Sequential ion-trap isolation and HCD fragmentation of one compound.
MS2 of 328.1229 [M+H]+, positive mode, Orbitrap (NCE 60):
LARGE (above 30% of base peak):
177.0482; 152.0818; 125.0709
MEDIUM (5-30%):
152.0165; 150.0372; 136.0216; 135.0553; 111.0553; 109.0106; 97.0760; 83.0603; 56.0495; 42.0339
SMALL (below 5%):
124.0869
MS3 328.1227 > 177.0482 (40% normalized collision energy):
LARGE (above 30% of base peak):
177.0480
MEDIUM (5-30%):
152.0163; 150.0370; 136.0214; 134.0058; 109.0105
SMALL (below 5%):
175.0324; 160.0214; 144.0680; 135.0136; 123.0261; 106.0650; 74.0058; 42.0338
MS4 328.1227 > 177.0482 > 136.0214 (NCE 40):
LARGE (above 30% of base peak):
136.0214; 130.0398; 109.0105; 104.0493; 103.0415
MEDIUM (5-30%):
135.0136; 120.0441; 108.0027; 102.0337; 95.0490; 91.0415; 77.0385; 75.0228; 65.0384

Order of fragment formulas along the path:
C16H18N5OS+ -(C7H9N3O)-> C9H9N2S+ -(C2H3N)-> C7H6NS+
formula	C16H17N5OS
smiles	COc1nccnc1N1CCN(c2nsc3ccccc23)CC1
